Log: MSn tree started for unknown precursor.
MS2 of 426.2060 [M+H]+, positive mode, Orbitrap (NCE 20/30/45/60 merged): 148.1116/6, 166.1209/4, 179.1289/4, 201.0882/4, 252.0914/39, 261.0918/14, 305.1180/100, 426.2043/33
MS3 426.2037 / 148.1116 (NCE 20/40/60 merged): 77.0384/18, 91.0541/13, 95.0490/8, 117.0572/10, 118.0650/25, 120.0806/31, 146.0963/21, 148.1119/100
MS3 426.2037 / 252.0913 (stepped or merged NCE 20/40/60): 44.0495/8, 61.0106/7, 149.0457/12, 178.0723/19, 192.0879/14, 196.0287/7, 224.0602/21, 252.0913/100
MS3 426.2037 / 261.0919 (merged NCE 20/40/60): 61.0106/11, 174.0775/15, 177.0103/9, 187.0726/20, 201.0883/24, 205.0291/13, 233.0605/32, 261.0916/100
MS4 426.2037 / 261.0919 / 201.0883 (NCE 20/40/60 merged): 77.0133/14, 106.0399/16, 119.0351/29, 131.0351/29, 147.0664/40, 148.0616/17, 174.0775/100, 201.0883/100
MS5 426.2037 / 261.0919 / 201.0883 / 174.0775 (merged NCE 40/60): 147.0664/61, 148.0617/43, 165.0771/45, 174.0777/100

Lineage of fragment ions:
C21H28N7OS+, minus C11H14N6OS gives C10H14N+
C21H28N7OS+, minus C10H15NO gives C11H13N6S+, minus C2H4S gives C9H9N6+, minus CHN gives C8H8N5+
Suggest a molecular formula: C21H27N7OS. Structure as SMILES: c1cccc(N(CC)CCNC(=O)c2nc(N3CCSCC3)c3cnn(C)c3n2)c1. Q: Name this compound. N-{2-[ETHYL(PHENYL)AMINO]ETHYL}-1-METHYL-4-(THIOMORPHOLIN-4-YL)-1H-PYRAZOLO[3,4-D]PYRIMIDINE-6-CARBOXAMIDE.
